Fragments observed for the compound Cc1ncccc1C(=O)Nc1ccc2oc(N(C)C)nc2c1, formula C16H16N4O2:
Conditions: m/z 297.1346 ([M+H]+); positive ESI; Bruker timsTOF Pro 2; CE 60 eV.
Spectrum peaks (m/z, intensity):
strong: [92.050 [C6H6N+]]
medium: [65.039; 79.042 [C5H5N+]; 80.049 [C5H6N+]; 94.065 [C6H8N+]; 107.037; 108.044 [C6H6NO+]; 120.045 [C7H6NO+]; 134.048 [C7H6N2O+]; 162.068 [C8H8N3O+]; 163.074; 177.089; 178.097 [C9H12N3O+]; 189.054 [C9H7N3O2+]]
weak: [78.034 [C5H4N+]; 106.029 [C6H4NO+]; 134.024; 148.050; 148.088 [C8H10N3+]; 188.046 [C9H6N3O2+]]
CCS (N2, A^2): 176.4
